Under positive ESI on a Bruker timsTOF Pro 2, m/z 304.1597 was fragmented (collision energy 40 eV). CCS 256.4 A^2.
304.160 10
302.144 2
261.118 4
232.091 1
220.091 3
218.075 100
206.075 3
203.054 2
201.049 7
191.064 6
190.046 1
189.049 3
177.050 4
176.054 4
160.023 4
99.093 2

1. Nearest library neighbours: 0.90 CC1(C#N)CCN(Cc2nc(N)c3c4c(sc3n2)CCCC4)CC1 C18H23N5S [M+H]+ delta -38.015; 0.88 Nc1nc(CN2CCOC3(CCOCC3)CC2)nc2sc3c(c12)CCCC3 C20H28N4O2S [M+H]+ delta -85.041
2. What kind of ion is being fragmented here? [M+H]+
3. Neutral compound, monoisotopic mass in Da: 303.1518
4. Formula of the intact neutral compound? C15H21N5S
5. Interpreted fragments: 261.118 C13H17N4S+, 218.075 C11H12N3S+, 206.075 C10H12N3S+, 201.049 C11H9N2S+, 191.064 C10H11N2S+
6. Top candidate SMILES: Nc1nc(CN2CCNCC2)nc2sc3c(c12)CCCC3
